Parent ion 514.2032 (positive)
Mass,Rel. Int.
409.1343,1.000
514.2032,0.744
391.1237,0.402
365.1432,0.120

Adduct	[M+H]+
Formula	C27H27N7O2S
Fragments	391.1237 C21H19N4O2S+, 365.1432 C20H21N4OS+
Smiles	Cc1cnc(CNC(=O)c2c(=O)c3ccc(N4CCCN(C)CC4)nc3n3c2sc2ccccc23)cn1
Instrument	Orbitrap ID-X
Collision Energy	20% (normalized)
